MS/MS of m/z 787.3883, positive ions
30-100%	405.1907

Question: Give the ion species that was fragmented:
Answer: [2M+Na]+
Question: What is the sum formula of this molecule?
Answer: C21H26N4O3
Question: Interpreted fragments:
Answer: 405.1907 C21H26N4NaO3+
Question: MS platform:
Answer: Bruker timsTOF Pro 2
Question: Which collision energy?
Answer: stepped 20/40/60 eV
Question: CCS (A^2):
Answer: 284.8
